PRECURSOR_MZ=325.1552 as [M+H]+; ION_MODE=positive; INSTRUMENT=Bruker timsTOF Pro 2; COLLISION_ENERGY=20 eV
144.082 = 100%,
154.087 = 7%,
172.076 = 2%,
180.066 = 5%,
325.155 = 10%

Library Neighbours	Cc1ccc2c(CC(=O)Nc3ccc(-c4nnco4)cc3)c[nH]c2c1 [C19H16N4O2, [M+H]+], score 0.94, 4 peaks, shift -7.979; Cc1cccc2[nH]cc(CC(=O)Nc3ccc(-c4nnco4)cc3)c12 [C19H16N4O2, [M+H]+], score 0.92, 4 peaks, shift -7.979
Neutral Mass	324.1474
Candidate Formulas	C19H20N2O3 (+1.6 ppm), C11H24N4O5S (+3.6 ppm), C14H21ClN6O (+4.3 ppm), C11H25ClN6OS (-6.1 ppm), C19H20F4 (-6.8 ppm); 42 CHNOPSFCl formulas within 10 ppm
Formula	C19H20N2O3
Fragments	180.066 C9H10NO3+; 154.087 C8H12NO2+; 144.082 C10H10N+
Smiles	COc1cc(NC(=O)Cc2cn(C)c3ccccc23)cc(OC)c1
